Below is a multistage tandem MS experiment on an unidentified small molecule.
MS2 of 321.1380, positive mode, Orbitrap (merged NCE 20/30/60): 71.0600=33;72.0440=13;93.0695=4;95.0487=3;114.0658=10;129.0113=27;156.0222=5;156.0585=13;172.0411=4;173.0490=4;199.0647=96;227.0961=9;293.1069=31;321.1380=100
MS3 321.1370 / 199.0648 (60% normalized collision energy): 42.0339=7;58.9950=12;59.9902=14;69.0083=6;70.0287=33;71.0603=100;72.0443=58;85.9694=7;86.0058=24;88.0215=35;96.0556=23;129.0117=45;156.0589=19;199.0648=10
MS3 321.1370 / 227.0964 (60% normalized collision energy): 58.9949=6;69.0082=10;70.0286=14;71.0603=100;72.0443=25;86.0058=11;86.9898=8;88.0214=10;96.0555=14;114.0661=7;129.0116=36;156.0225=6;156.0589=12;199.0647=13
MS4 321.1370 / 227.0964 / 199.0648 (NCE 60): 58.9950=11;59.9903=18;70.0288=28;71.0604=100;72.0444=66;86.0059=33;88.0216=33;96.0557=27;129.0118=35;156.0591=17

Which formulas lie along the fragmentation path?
C15H21N4O2S+, minus C8H10O gives C7H11N4OS+
C15H21N4O2S+, minus C6H6O gives C9H15N4OS+, minus C2H4 gives C7H11N4OS+
{"adduct": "[M+H]+", "formula": "C15H20N4O2S", "smiles": "CCOc1nc(SCCOc2ccccc2)nc(N(C)C)n1"}
